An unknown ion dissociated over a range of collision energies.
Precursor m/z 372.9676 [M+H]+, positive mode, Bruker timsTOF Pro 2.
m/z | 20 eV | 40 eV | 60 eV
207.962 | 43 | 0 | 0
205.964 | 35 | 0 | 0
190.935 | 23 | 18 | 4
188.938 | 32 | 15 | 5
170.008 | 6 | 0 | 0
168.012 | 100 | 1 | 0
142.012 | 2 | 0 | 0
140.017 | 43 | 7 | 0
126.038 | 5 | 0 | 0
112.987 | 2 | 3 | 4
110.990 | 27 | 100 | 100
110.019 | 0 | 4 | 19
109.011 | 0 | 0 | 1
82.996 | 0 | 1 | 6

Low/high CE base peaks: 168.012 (C7H6NO2S+) / 110.990 (C5H3OS+).
Which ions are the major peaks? 205.964 C6H9BrNS+, 188.938 C6H6BrS+, 168.012 C7H6NO2S+, 140.017 C6H6NOS+, 110.990 C5H3OS+, 110.019 C6H6S+. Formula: C13H13BrN2O2S2. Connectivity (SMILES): O=C(CNC(=O)c1cccs1)NCCc1ccc(Br)s1.
